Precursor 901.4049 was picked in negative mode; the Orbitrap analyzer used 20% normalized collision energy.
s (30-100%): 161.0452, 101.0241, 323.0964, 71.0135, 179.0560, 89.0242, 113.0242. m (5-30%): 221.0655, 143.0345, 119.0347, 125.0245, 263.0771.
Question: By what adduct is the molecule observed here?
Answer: [M+HCOO]-
Question: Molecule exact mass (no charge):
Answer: 856.4093
Question: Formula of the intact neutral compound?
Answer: C42H64O18
Question: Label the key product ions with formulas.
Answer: 323.0964 C12H19O10-, 179.0560 C6H11O6-, 161.0452 C6H9O5-, 101.0241 C4H5O3-, 71.0135 C3H3O2-
Question: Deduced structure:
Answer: C1=C(C2CCC3(O)C(CC4C3CCC3CC(OC5OC(C)C(OC6OC(COC7OC(CO)C(O)C(O)C7O)C(O)C(O)C6O)C(OC)C5O)CCC34C)C2=C)COC1=O
